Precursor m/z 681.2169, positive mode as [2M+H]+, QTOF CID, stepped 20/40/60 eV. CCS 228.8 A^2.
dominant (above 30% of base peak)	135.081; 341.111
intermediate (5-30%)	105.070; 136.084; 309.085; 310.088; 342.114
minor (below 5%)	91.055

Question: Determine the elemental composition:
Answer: C16H15F3N2O3
Question: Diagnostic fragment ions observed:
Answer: 91.055 = benzyl/tropylium
Question: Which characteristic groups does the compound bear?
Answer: amide, methoxy, benzene ring, pyridine, trifluoromethyl
Question: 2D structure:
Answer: COCc1ccc(CNC(=O)c2ccc(C(F)(F)F)c(=O)[nH]2)cc1
